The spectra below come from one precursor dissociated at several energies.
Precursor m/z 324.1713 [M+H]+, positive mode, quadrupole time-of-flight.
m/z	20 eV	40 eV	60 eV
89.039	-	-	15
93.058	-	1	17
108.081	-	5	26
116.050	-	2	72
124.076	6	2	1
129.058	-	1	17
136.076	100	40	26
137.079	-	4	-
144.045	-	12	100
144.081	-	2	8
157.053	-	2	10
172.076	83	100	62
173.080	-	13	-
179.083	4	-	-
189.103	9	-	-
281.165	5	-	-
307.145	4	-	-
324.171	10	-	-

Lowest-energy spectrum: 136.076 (C8H10NO+) on top. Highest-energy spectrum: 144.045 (C9H6NO+) on top.
FRAGMENTS: 172.076 C11H10NO+, 157.053 C10H7NO+, 144.045 C9H6NO+, 136.076 C8H10NO+, 129.058 C9H7N+, 116.050 C8H6N+, 108.081 C7H10N+, 93.058 C6H7N+
FORMULA: C19H21N3O2
SMILES: CCn1cc(C(=O)NCc2c(C)cc(C)[nH]c2=O)c2ccccc21
